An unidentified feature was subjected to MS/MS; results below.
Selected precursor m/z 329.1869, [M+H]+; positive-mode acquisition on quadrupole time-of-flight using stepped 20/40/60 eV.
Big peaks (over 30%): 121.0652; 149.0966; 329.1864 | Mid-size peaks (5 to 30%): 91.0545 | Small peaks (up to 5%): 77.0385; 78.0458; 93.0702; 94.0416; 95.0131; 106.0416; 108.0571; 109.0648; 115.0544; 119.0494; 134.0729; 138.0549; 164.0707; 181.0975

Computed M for [M+H]+: 329.1869 - 1.0073 = 328.1796
Formula: C19H24N2O3, +2.8 ppm, RDBE 9 (one of 37 candidates at 10 ppm).
Breaking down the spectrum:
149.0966 C10H13O+, loss of C9H12N2O2
121.0652 C8H9O+, loss of C11H16N2O2
95.0131 C5H3O2+, loss of C14H22N2O
91.0545 C7H7+, loss of C12H18N2O3; benzyl/tropylium
77.0385 C6H5+, loss of C13H20N2O3; phenyl
Annotation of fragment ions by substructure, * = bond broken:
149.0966 *CC(C)c1ccc(OC)cc1
95.0131 *C(=O)c1ccco1
77.0385 *c1ccc(*)cc1
The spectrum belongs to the C19H24N2O3 compound COc1ccc(C(C)CN2CCN(C(=O)c3ccco3)CC2)cc1.
